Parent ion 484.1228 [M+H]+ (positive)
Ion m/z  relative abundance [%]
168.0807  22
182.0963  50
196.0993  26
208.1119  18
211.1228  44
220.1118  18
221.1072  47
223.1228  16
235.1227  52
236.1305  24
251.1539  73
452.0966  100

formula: C24H26BrN3O3
fragments: 452.0966 C23H23BrN3O2+, 251.1539 C17H19N2+, 235.1227 C16H15N2+
neutral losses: CH4O (methanol) to 452.0966
class: Organoheterocyclic compounds > Quinolines and derivatives > Indoloquinolines
name: nicergoline
smiles: COC12CC(COC(=O)c3cncc(Br)c3)CN(C)C1Cc1cn(C)c3cccc2c13
instrument: Orbitrap ID-X, MSn scans merged into one pseudo-MS2
collision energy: merged NCE 15/20/40/60
